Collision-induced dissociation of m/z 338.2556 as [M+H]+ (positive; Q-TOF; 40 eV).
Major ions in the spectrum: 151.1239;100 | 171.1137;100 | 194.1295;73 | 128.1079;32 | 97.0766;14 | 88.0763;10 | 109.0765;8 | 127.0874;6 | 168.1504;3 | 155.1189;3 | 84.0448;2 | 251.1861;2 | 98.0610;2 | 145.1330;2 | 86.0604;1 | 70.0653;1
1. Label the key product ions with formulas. 194.1295 C10H16N3O+, 171.1137 C8H15N2O2+, 151.1239 C9H15N2+, 128.1079 C7H14NO+, 127.0874 C6H11N2O+, 109.0765 C6H9N2+, 97.0766 C5H9N2+, 88.0763 C4H10NO+
2. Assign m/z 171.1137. C8H15N2O2+
3. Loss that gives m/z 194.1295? C7H16N2O
4. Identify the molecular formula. C17H31N5O2
5. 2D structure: Cc1cc(C)n(CC(C)CNC(=O)NCC(C)N2CCOCC2)n1
